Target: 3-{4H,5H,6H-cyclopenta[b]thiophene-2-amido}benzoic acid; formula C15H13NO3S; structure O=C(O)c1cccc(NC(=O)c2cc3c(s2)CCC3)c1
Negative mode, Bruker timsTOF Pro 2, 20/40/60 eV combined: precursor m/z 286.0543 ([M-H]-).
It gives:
|Product m/z|RelativeIntensity [%]|annotation|
|---:|---:|---:|
|286.0541|81|C15H12NO3S-|
|242.0644|100|C14H12NOS-|
|166.0337|5|C8H8NOS-|
|162.0214|10||
|123.0263|19|C7H7S-|
|92.0508|21|C6H6N-|
